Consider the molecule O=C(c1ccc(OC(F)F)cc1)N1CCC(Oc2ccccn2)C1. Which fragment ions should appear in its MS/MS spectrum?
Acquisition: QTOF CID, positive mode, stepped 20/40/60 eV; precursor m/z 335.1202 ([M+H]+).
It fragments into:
171.026(100%)(C8H5F2O2+)  121.029(55%)  240.084(32%)(C12H12F2NO2+)  335.121(13%)(C17H17F2N2O3+)  96.045(10%)  93.034(5%)  78.035(4%)
CCS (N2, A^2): 175.6
